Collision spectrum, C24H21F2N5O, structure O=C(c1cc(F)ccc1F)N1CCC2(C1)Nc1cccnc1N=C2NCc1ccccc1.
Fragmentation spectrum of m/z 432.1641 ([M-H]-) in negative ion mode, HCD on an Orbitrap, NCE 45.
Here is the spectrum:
327.1060 [0.28] C17H13F2N4O- | 325.0895 [0.61] | 305.0834 [0.37] | 263.1291 [0.69] C16H15N4- | 158.0714 [0.34] C9H8N3- | 118.0404 [0.65] C6H4N3- | 113.0202 [1.00] C6H3F2- | 41.9980 [0.44] CNO-
